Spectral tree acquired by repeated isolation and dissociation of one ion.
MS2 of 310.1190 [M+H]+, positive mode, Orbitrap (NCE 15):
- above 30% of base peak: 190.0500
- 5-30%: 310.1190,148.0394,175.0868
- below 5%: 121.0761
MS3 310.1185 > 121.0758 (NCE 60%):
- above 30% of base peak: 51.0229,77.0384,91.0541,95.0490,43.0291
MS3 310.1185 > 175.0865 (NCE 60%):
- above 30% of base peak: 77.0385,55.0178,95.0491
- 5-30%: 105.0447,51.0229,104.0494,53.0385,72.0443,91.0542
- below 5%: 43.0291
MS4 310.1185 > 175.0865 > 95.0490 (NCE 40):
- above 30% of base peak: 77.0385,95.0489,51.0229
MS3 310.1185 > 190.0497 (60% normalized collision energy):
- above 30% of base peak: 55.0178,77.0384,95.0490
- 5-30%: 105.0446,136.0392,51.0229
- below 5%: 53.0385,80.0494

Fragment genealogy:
C17H16N3O3+ -(C10H7NO3)-> C7H9N2+
C17H16N3O3+ -(C7H5NO2)-> C10H11N2O+
C17H16N3O3+ -(C7H8N2)-> C10H8NO3+
Formula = C17H15N3O3
Smiles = c1ccccc1C=NNC(=O)CCn1c(=O)oc2ccccc21
